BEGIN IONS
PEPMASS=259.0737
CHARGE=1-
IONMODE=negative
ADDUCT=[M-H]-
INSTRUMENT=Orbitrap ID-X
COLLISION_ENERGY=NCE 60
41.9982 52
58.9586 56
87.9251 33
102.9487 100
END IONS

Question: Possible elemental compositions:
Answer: C10H13FN2O5 (+0.5 ppm), C16H11F3 (-1.2 ppm), C8H15F3N2O2S (+1.3 ppm), C6H18ClN4O3P (+1.8 ppm), C13H18ClFS (+3.1 ppm); 15 CHNOPSFCl formulas within 5 ppm
Question: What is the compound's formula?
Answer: C10H13FN2O5
